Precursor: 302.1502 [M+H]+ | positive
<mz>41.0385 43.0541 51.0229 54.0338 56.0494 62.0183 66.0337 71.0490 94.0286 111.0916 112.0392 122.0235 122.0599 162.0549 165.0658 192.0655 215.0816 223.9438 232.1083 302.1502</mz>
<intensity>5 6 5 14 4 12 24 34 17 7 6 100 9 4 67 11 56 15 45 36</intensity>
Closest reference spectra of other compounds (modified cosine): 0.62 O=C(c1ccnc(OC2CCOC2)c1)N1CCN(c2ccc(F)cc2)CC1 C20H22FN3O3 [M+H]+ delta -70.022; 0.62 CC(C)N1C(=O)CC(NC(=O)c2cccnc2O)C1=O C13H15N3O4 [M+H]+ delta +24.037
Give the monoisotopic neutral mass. 301.1426
Formula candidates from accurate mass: C16H19N3O3 (+0.9 ppm), C10H25Cl2N5O (-2.3 ppm), C8H23N5O5S (+3.1 ppm), C11H20ClN7O (+3.8 ppm); 15 CHNOPSFCl formulas within 5 ppm
What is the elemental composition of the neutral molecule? C16H19N3O3
Compound: N-(2-(1H-pyrrol-1-yl)ethyl)-6-((tetrahydrofuran-3-yl)oxy)nicotinamide
Compound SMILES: O=C(NCCn1cccc1)c1ccc(OC2CCOC2)nc1
Which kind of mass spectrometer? Orbitrap ID-X, MSn scans merged into one pseudo-MS2
Energy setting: NCE 20/30/40/60 merged
